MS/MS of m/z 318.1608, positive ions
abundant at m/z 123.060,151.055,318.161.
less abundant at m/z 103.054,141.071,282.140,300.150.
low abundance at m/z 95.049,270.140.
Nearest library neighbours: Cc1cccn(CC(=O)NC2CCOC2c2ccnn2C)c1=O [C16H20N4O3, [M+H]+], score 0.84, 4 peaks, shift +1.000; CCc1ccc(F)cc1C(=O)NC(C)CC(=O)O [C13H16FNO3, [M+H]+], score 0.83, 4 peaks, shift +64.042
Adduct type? [M+H]+
Molecular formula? C17H20FN3O2
Assigned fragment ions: 300.150 C17H19FN3O+; 282.140 C17H17FN3+; 151.055 C9H8FO+; 123.060 C8H8F+; 103.054 C8H7+
What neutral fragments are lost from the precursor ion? H2O (water) to 300.150, H4O2 (two waters) to 282.140
Compound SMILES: Cc1cc(C(=O)Nc2cc(C3CCOCC3)[nH]n2)cc(C)c1F
Which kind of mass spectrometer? Orbitrap ID-X
Energy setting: merged NCE 20/45/60
